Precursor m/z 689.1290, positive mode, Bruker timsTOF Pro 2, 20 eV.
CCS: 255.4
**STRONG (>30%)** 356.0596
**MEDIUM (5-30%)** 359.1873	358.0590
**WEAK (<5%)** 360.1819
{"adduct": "[2M+Na]+", "formula": "C14H12FN5O2S"}
